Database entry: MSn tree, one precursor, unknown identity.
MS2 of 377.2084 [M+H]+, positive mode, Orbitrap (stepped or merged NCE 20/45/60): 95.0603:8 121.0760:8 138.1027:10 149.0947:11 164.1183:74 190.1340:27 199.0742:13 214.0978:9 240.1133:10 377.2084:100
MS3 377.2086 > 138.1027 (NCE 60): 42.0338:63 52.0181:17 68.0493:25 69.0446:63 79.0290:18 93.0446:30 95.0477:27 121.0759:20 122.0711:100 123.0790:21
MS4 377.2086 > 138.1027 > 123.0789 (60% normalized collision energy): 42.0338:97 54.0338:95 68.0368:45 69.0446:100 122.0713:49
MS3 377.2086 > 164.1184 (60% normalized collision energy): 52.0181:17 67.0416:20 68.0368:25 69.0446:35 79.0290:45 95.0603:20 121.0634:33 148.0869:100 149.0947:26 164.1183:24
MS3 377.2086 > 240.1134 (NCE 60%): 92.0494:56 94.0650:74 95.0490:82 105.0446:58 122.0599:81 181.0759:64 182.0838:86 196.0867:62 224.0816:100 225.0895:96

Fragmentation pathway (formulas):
C21H25N6O+ -(C14H13N3O)-> C7H12N3+ -(CH3)-> C6H9N3+
C21H25N6O+ -(C12H11N3O)-> C9H14N3+
C21H25N6O+ -(C7H11N3)-> C14H14N3O+
FORMULA	C21H24N6O
SMILES	CC(C)c1nccc(N2CCN(c3cc(=O)[nH]nc3-c3ccccc3)CC2)n1
